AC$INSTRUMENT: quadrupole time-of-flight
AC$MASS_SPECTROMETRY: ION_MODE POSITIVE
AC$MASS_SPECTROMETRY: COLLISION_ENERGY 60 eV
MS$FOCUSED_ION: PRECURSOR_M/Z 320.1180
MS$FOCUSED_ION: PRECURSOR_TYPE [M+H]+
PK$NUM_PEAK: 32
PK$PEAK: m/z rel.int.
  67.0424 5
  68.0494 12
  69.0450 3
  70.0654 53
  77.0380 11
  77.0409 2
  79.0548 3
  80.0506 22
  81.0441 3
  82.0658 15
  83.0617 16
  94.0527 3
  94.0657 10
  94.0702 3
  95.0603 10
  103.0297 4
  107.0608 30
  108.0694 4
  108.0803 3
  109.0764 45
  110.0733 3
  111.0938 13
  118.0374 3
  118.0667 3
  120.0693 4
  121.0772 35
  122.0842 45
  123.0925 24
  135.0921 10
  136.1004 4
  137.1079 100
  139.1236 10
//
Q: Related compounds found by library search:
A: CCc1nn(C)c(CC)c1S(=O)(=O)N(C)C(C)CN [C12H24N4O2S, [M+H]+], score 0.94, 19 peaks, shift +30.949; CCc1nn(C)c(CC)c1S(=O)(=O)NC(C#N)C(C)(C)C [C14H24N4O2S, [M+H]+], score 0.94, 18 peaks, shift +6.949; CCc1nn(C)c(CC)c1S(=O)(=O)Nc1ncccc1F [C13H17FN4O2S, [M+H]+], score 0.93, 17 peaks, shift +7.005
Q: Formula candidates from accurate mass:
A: C14H17N5O2S (+1.3 ppm), C8H23Cl2N7S (-1.7 ppm), C9H12F3N9O (-3.0 ppm), C11H23F2NO3S2 (+6.2 ppm), C9H23FN3O4PS (-7.4 ppm); 52 CHNOPSFCl formulas within 10 ppm
Q: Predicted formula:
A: C14H17N5O2S
Q: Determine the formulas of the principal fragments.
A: 137.1079 C8H13N2+; 122.0842 C7H10N2+; 121.0772 C7H9N2+; 109.0764 C6H9N2+; 107.0608 C6H7N2+
Q: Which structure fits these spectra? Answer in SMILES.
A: CCc1nn(C)c(CC)c1S(=O)(=O)Nc1cc(C#N)ccn1
